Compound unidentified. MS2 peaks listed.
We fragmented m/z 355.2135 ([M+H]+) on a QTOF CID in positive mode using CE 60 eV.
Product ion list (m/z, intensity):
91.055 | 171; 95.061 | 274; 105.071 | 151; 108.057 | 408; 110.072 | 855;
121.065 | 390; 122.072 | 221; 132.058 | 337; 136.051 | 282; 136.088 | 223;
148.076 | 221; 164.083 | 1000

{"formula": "C20H26N4O2", "smiles": "CCCOc1ccc2c(c1)CCN(C1CCN(c3cnn(C)c3)C1=O)C2", "name": "1-(1-methyl-1H-pyrazol-4-yl)-3-(6-propoxy-1,2,3,4-tetrahydroisoquinolin-2-yl)pyrrolidin-2-one"}
